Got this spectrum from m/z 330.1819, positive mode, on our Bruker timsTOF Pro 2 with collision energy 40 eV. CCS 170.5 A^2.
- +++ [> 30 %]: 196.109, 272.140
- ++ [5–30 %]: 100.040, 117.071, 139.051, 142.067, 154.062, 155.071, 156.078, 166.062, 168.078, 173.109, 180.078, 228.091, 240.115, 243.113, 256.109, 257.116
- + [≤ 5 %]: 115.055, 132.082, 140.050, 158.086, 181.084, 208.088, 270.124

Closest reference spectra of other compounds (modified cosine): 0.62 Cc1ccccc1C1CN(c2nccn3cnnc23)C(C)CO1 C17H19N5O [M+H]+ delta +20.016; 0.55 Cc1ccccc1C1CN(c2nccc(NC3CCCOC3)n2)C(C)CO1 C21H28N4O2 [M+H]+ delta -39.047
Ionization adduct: [M+H]+
Possible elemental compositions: C18H23N3O3 (+2.1 ppm), C17H28ClNO3 (-3.5 ppm), C13H21F2N7O (-8.9 ppm); 35 CHNOPSFCl formulas within 10 ppm
Deduce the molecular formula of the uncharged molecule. C18H23N3O3
Assign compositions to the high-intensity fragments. 272.140 C15H18N3O2+; 196.109 C9H14N3O2+; 168.078 C7H10N3O2+; 142.067 C10H8N+; 139.051 C6H7N2O2+
Give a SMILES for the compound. COc1cc(OC)nc(N2CC(c3ccccc3C)OCC2C)n1
